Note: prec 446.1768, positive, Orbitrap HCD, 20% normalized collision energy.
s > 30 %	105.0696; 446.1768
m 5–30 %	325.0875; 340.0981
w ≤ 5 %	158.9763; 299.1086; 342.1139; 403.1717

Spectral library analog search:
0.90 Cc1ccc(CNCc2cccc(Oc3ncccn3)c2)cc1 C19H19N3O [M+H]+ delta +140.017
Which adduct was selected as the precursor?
[M+H]+
Best-fit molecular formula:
C24H29Cl2N3O
Any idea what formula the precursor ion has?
C24H30Cl2N3O+
Into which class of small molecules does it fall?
Organoheterocyclic compounds / Azaspirodecane derivatives
Compound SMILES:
Cc1ccc(CNC(=O)N2CCCC3(CCN(Cc4ccc(Cl)c(Cl)c4)C3)C2)cc1
